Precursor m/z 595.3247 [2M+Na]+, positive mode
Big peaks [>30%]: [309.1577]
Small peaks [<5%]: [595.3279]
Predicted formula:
C17H22N2O2
MS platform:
Bruker timsTOF Pro 2
CE:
20 eV
Collision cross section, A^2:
231.8
